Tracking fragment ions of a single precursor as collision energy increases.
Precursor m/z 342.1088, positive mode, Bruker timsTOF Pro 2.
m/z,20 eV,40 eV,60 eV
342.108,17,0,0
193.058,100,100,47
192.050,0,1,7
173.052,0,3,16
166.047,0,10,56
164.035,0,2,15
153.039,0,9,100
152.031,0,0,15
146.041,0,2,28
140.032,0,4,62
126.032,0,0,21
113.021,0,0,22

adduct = [M+H]+
formula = C15H17F2N3O2S
smiles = CN(Cc1ccn(-c2ccc(F)cc2F)n1)C1CCS(=O)(=O)C1
